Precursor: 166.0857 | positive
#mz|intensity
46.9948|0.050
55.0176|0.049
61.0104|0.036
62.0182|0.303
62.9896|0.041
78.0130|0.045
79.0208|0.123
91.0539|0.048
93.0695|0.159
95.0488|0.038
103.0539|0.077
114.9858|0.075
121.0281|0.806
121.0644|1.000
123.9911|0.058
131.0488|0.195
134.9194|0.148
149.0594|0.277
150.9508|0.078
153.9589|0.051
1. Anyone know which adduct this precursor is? [M+H]+
2. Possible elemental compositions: C4H12ClN5 (+1.8 ppm), C9H11NO2 (-3.4 ppm)
3. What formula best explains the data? C9H11NO2
4. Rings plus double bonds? 5
5. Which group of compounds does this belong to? Benzene and substituted derivatives / Benzoic acids and derivatives
6. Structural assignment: CCOc1ccccc1C(N)=O
7. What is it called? 2-ETHOXYBENZAMIDE
8. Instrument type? Orbitrap ID-X
9. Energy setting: NCE 30
